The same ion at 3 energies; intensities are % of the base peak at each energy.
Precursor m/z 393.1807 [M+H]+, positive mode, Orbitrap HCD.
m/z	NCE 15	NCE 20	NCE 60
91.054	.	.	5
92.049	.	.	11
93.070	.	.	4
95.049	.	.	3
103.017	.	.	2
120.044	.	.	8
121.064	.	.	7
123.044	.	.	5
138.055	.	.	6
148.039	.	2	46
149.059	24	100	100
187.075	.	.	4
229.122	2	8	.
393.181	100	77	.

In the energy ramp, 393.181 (C23H25N2O4+) starts as the base peak and 149.059 (C9H9O2+) ends as it.
{"fragments": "149.059 C9H9O2+, 148.039 C8H6NO2+, 92.049 C6H6N+", "formula": "C23H24N2O4", "smiles": "NC(=O)c1cccc(C(=O)N2Cc3cc4c(cc3C3(CCCC3)C2)OCCO4)c1"}
